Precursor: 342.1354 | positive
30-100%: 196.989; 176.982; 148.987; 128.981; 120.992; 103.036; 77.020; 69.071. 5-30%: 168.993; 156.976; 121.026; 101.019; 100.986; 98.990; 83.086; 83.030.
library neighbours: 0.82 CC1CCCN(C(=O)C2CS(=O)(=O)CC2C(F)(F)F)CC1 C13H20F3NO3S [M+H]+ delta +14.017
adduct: [M+H]+
neutral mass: 341.1272
formula: C14H22F3NO3S
fragments: 176.982 C6H3F2O2S+, 148.987 C5H3F2OS+, 120.992 C4H3F2S+, 103.036 C5H5F2+, 69.071 C5H9+
rdbe: 3
smiles: CC1(C)C(CNC(=O)C2CS(=O)(=O)CC2C(F)(F)F)C1(C)C
instrument: Bruker timsTOF Pro 2
collision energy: 60 eV
ccs: 170.6
